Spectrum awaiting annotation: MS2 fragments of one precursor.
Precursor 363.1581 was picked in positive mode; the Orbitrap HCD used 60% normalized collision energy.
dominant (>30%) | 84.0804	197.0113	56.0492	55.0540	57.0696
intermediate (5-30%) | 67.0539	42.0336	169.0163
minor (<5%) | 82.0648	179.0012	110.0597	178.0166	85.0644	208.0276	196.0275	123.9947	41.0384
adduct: [M+H]+
precursor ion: C18H24ClN4O2+
fragments: 84.0804 C5H10N+; 56.0492 C3H6N+; 55.0540 C4H7+
formula: C18H23ClN4O2
smiles: CC(C)CC(=O)N1CCC(NC(=O)c2cc3cc(Cl)ccn3n2)CC1
